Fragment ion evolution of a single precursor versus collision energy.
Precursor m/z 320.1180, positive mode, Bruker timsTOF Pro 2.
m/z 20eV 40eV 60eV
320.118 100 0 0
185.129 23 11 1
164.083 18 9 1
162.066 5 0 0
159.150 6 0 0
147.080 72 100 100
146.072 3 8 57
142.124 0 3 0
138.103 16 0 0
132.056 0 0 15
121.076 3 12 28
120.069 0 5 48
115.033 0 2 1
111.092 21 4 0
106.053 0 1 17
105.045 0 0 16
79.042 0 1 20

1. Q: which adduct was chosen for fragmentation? [M+H]+
2. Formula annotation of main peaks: 146.072 C8H8N3+, 132.056 C7H6N3+, 111.092 C6H11N2+, 79.042 C5H5N+
3. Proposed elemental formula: C14H17N5O2S
4. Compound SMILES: CCn1cc(S(=O)(=O)Nc2ccc3[nH]c(C)nc3c2)nc1C
5. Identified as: 1-ethyl-2-methyl-N-(2-methyl-1H-1,3-benzodiazol-5-yl)-1H-imidazole-4-sulfonamide
